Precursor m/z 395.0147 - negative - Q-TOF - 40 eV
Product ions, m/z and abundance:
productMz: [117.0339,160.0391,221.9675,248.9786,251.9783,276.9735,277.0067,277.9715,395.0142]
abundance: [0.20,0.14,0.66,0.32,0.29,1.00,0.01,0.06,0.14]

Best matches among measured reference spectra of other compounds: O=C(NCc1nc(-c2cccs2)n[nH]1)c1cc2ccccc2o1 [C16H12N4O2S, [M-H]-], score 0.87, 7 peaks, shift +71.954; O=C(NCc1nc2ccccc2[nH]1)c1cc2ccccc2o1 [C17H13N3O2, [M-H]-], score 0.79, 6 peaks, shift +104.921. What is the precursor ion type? [M-H]-. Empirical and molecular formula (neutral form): C18H13BrN4O2. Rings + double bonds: 14. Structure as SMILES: c12ccccc1oc(C(=O)NCc1nc(-c3ccc(Br)cc3)n[nH]1)c2. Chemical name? N-{[3-(4-bromophenyl)-1H-1,2,4-triazol-5-yl]methyl}-1-benzofuran-2-carboxamide.
